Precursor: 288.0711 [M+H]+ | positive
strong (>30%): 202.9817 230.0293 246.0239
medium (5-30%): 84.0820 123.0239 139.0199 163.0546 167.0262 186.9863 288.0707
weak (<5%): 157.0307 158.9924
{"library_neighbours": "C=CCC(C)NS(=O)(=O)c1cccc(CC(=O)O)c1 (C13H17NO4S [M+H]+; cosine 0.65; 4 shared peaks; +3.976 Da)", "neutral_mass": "287.0628", "formula": "C12H14FNO4S", "fragments": "246.0239 C9H9FNO4S+, 230.0293 C9H9FNO3S+, 202.9817 C7H4FO4S+, 186.9863 C7H4FO3S+, 158.9924 C6H4FO2S+, 139.0199 C7H4FO2+, 123.0239 C7H4FO+, 84.0820 C5H10N+", "name": "3-[ethyl(prop-2-en-1-yl)sulfamoyl]-5-fluorobenzoic acid", "smiles": "C=CCN(CC)S(=O)(=O)c1cc(F)cc(C(=O)O)c1", "instrument": "Bruker timsTOF Pro 2", "collision_energy": "20 eV", "ccs": "159.1"}
